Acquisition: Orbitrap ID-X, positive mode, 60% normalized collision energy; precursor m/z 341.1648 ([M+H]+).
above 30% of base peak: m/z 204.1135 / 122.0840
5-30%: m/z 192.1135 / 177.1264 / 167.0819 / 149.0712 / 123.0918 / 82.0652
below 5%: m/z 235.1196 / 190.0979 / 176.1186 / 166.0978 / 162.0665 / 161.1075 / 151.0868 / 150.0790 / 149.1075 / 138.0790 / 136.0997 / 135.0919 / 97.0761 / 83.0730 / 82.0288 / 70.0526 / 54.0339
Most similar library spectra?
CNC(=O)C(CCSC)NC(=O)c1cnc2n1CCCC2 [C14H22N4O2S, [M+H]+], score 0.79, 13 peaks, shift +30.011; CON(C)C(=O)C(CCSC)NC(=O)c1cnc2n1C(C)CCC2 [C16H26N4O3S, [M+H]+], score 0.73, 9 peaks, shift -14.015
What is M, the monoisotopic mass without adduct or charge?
340.1569
Candidate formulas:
C15H24N4O3S (+1.8 ppm), C20H21FN2O2 (-3.5 ppm), C12H23ClF2N6O (-4.3 ppm); 25 CHNOPSFCl formulas within 5 ppm
Molecular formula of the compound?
C15H24N4O3S
SMILES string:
CON(C)C(=O)C(CCSC)NC(=O)c1cnc2n1CCCC2
